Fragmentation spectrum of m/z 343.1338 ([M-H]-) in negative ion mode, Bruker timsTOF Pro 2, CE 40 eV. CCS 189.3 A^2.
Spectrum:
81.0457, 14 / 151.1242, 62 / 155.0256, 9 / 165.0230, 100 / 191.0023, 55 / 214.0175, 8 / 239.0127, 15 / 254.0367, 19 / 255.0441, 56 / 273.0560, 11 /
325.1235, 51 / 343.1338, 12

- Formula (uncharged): C18H21ClN4O
- Which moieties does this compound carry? amide; nitrile; benzene ring; pyrazole; aryl chloride
- SMILES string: CCC(CC)n1ncc(C(=O)Nc2ccc(Cl)cc2CC#N)c1C
- What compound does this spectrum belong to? N-[4-chloro-2-(cyanomethyl)phenyl]-5-methyl-1-(pentan-3-yl)-1H-pyrazole-4-carboxamide
